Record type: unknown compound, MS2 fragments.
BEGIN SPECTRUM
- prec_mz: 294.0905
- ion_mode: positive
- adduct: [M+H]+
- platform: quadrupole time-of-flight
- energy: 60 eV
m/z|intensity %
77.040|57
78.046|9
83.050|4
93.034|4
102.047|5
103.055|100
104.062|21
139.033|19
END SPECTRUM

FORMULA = C15H16ClNO3
GROUPS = amide; alcohol; benzene ring; furan; aryl chloride
SMILES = Cc1cc(CO)oc1C(=O)NC(C)c1ccc(Cl)cc1
